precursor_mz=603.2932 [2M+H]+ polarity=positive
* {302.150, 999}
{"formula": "C16H19N3O3", "fragments": "302.150 C16H20N3O3+", "instrument": "Bruker timsTOF Pro 2", "collision_energy": "20 eV", "ccs": "241.4"}
